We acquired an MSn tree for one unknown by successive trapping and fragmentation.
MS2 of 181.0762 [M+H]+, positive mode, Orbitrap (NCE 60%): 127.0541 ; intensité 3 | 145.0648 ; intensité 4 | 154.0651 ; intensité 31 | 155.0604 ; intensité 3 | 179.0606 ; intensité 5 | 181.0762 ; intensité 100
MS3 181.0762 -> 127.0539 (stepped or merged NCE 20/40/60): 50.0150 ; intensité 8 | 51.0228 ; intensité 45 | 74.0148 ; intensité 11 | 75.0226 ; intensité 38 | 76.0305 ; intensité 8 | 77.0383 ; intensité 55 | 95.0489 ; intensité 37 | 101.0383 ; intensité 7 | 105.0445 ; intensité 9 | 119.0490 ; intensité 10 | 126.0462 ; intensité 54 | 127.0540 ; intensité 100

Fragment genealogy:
C12H9N2+ -(C2H2N2)-> C10H7+
Formula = C12H8N2
Class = Phenanthrolines
Name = 1,10-phenanthroline
Smiles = c1cnc2c(c1)ccc1cccnc12
